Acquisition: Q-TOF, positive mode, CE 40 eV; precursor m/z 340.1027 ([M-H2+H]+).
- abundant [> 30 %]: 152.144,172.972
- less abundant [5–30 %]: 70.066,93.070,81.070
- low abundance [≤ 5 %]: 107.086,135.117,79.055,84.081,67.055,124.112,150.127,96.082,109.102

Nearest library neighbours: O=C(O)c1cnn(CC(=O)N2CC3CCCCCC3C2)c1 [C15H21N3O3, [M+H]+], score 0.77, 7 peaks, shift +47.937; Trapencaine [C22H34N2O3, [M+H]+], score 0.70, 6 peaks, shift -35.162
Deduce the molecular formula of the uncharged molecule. C15H24BrN3O
What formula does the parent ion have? C15H23BrN3O+
Assign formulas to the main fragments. 172.972 C5H6BrN2+; 152.144 C10H18N+; 135.117 C10H15+; 107.086 C8H11+; 93.070 C7H9+; 81.070 C6H9+; 79.055 C6H7+; 70.066 C4H8N+
What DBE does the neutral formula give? 5
Resolved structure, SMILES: Cn1ncc(Br)c1CN1CCCC1C1CCCCC1O
